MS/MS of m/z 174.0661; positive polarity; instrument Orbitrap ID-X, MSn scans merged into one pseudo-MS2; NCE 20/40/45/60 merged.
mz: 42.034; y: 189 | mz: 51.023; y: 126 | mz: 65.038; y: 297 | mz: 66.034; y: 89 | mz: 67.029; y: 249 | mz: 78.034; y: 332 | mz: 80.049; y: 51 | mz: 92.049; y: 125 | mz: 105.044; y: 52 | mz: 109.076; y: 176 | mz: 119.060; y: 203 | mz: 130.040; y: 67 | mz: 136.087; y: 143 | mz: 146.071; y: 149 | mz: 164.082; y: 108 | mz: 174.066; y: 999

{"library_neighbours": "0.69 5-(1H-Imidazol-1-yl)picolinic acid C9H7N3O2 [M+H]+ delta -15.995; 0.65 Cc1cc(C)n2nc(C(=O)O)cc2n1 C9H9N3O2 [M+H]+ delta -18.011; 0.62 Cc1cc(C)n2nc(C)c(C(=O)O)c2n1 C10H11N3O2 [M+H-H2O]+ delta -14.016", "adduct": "[M+H-H2O]+", "neutral_mass": "191.0695", "candidate_formulas": "C9H9N3O2 (-0.5 ppm)", "formula": "C9H9N3O2", "neutral_losses": "CO (carbon monoxide) to 146.071", "groups": "carboxylic acid, pyrazole, pyrimidine", "smiles": "Cc1cc(C)n2ncc(C(=O)O)c2n1"}
